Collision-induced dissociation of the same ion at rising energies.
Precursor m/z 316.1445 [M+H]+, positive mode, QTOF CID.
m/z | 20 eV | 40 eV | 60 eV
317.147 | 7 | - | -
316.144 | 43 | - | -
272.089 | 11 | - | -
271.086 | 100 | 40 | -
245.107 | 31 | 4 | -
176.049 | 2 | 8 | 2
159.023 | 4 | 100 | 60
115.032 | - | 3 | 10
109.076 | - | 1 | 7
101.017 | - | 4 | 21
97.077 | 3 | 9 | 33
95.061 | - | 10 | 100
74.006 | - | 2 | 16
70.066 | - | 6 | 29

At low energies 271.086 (C10H15N4O3S+) dominates the spectrum; 95.061 (C5H7N2+) does so at high energies.
Question: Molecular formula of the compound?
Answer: C12H21N5O3S
Question: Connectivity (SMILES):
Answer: CCNC(=O)N1CCC(NS(=O)(=O)c2cn(C)c(C)n2)C1
